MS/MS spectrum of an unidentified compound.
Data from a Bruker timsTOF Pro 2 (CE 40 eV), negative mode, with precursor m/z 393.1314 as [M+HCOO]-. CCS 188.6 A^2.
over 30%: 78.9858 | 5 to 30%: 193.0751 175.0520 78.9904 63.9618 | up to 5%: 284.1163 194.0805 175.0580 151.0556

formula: C15H22F2N2O3S
smiles: N(C(=O)NC(C)CCS(C)(=O)=O)C(CC)c1ccc(F)cc1F
